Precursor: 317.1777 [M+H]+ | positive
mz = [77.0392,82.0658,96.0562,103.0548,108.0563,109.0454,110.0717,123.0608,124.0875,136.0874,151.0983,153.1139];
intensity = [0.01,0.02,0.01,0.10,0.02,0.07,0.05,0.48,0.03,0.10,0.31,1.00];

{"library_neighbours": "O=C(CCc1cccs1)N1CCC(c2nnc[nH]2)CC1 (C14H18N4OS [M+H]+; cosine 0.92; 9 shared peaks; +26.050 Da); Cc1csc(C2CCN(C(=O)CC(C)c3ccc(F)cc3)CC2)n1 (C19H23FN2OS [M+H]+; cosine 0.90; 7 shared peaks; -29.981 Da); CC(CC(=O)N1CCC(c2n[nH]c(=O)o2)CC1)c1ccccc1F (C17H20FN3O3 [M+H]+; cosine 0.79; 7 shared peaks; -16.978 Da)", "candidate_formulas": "C17H21FN4O (+1.5 ppm), C16H25FO5 (+5.8 ppm), C10H26FN4O4P (+9.0 ppm); 25 CHNOPSFCl formulas within 10 ppm", "formula": "C17H21FN4O", "smiles": "CC(CC(=O)N1CCC(c2nnc[nH]2)CC1)c1ccccc1F", "name": "3-(2-fluorophenyl)-1-[4-(4H-1,2,4-triazol-3-yl)piperidin-1-yl]butan-1-one", "instrument": "Bruker timsTOF Pro 2", "collision_energy": "40 eV", "ccs": "173.8"}
